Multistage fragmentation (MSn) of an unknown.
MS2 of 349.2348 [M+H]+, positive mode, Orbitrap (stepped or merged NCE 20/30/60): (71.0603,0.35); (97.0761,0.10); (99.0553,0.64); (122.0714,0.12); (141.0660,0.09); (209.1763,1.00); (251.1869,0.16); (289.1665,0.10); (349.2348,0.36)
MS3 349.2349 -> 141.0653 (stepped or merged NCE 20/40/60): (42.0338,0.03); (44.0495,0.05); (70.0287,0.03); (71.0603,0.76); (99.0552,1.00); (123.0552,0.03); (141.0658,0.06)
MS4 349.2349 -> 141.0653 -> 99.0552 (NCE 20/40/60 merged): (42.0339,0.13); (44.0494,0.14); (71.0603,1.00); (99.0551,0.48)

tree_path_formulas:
C17H29N6O2+ -(C11H20N4)-> C6H9N2O2+ -(C2H2O)-> C4H7N2O+
{"formula": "C17H28N6O2", "smiles": "CCCCCn1nc(C)c(C=NNC(=O)CC2NCCNC2=O)c1C"}
